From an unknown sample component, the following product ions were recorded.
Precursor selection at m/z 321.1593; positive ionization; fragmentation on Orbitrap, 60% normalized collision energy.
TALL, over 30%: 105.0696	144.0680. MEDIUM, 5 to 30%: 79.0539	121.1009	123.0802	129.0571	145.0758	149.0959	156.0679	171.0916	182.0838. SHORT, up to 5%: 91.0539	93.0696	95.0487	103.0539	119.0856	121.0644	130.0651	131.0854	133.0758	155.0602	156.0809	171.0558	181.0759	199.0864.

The [M+H]+ assignment implies a neutral mass of 321.1593 - 1.0073 = 320.1520 Da.
Only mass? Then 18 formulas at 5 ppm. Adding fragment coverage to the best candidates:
C15H21ClN6 +1.3 ppm, 96%
C20H20N2O2 -1.4 ppm, 99%
C13H17FN8O +3.4 ppm, 99%
C17H21FN2O3 -5.0 ppm, 99%
Parsimony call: C20H20N2O2 (-1.4 ppm, RDBE 12) beats C13H17FN8O, which covers the fragments equally but needs more heteroatom kinds.
Candidate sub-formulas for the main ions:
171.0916 C11H11N2+, loss of C9H10O2
156.0679 C10H8N2+, loss of C10H13O2
149.0959 C10H13O+, loss of C10H8N2O
145.0758 C9H9N2+, loss of C11H12O2
144.0680 C9H8N2+, loss of C11H13O2
121.1009 C9H13+, loss of C11H8N2O2
105.0696 C8H9+, loss of C12H12N2O2
Proposed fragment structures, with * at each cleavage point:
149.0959 *C(C)Oc1ccc(C)cc1C
145.0758 *Nc1cccc2cccnc12
144.0680 *Nc1cccc2cccnc12
105.0696 *c1ccc(C)cc1C
The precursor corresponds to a C20H20N2O2 species with structure Cc1ccc(OC(C)C(=O)Nc2cccc3cccnc23)c(C)c1.
The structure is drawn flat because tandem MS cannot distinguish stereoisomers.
